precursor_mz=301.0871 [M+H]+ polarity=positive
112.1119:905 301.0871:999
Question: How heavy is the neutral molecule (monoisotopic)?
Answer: 300.0796
Question: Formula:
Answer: C14H18Cl2N2O
Question: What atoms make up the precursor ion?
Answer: C14H19Cl2N2O+
Question: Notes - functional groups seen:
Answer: amide; tertiary amine; benzene ring; aryl chloride
Question: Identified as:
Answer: 2-(1-azepanyl)-N-(3,5-dichlorophenyl)acetamide
Question: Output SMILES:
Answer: C1CCCCN(CC(=O)Nc2cc(Cl)cc(Cl)c2)C1
Question: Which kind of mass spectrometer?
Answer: Orbitrap ID-X
Question: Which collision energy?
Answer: 20% (normalized)
